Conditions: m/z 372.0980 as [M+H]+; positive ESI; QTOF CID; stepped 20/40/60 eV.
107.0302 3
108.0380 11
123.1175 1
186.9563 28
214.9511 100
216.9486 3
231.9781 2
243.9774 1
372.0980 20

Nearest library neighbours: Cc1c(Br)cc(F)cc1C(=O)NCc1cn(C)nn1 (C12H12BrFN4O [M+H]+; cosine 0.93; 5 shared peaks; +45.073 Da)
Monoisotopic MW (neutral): 371.0896
From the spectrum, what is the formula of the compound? C17H23BrFNO2
Enter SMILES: Cc1ccc(F)c(Br)c1C(=O)NCC(C)(C)C1CCOCC1
Proper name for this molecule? 2-bromo-3-fluoro-6-methyl-N-[2-methyl-2-(oxan-4-yl)propyl]benzamide
